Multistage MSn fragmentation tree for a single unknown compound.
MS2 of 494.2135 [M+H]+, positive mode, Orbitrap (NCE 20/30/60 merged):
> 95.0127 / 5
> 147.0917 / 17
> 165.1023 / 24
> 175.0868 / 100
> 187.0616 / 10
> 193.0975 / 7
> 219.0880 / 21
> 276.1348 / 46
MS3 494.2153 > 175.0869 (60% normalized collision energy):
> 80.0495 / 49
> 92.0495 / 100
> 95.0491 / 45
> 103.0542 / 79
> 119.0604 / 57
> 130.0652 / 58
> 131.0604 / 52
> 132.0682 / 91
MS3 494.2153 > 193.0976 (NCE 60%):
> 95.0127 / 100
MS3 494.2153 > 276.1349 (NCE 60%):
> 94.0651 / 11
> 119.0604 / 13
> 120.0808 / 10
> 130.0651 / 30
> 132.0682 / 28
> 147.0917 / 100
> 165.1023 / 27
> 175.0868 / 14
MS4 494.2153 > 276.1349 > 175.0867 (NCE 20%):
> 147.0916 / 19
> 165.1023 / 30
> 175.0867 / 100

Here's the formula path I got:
C24H28N7O5+ -(C14H17N5O4)-> C10H11N2O+
C24H28N7O5+ -(C14H15N5O3)-> C10H13N2O2+
C24H28N7O5+ -(C10H10N4O2)-> C14H18N3O3+ -(C4H7NO2)-> C10H11N2O+
{"formula": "C24H27N7O5", "smiles": "COCCNc1cc(NC(=O)N2CCCc3cc(CN4CCOCC4=O)c(C=O)nc32)ncc1C#N", "name": "FGFR4-IN-1"}
